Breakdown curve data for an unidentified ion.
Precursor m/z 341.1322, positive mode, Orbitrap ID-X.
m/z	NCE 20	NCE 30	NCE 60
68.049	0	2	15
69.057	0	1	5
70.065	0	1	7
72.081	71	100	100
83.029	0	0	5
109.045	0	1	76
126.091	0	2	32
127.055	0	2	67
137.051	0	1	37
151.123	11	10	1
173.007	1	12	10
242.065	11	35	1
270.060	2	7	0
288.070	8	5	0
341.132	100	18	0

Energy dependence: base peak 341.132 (C16H22FN2O3S+) at low CE -> 72.081 (C4H10N+) at high CE.
adduct: [M+H]+
fragments: 242.065 C11H13FNO2S+, 173.007 C7H6FO2S+, 151.123 C9H15N2+, 126.091 C7H12NO+, 109.045 C7H6F+, 72.081 C4H10N+, 68.049 C4H6N+
formula: C16H21FN2O3S
smiles: c1c(F)cc(C)cc1S(=O)(=O)N1CCC(C(=O)N2CCCC2)C1
